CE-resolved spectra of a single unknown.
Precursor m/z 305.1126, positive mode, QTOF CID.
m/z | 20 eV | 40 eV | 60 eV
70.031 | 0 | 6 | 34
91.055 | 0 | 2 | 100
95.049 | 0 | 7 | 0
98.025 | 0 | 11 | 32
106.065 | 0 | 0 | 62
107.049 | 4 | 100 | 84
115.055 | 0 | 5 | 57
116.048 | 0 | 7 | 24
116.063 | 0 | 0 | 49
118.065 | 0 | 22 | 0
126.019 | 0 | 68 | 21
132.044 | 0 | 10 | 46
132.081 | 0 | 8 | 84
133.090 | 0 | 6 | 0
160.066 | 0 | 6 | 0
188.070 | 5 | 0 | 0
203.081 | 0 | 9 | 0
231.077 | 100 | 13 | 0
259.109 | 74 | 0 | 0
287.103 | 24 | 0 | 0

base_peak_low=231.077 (C12H11N2O3+); base_peak_high=91.055 (C7H7+)
1. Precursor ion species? [M+H]+
2. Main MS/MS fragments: 287.103 C15H15N2O4+, 259.109 C14H15N2O3+, 231.077 C12H11N2O3+, 132.081 C9H10N+, 132.044 C8H6NO+, 126.019 C5H4NO3+, 118.065 C8H8N+, 116.063 C9H8+
3. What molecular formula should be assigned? C15H16N2O5
4. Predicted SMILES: c1(CC(C)C(=O)O)ccc(NC(=O)c2cc(OC)no2)cc1
5. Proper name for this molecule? 3-[4-(3-methoxy-1,2-oxazole-5-amido)phenyl]-2-methylpropanoic acid
